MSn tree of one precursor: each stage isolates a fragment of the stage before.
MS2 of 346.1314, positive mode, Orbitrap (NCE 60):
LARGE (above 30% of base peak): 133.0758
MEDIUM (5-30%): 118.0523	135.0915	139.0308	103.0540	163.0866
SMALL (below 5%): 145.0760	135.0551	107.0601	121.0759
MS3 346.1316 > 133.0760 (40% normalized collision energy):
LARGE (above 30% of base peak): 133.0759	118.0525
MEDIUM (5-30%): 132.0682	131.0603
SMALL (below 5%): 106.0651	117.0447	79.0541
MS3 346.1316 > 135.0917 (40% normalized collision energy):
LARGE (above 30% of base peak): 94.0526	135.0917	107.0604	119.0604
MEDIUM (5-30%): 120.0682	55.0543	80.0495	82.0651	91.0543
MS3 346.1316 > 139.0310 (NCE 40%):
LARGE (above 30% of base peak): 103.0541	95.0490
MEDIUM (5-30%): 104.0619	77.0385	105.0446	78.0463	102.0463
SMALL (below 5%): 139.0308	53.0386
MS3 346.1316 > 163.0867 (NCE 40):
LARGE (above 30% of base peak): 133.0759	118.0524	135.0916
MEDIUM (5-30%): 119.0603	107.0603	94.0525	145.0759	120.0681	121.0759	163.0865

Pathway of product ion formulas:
C18H21ClN3O2+ -(C10H12ClNO2)-> C8H9N2+
C18H21ClN3O2+ -(C10H10ClNO2)-> C8H11N2+
C18H21ClN3O2+ -(C10H13N3O2)-> C8H8Cl+
C18H21ClN3O2+ -(C9H10ClNO)-> C9H11N2O+
ADDUCT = [M+H]+
FORMULA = C18H20ClN3O2
SMILES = O=C(CCc1cccc(Cl)c1)NC1(c2ncccn2)CCOCC1
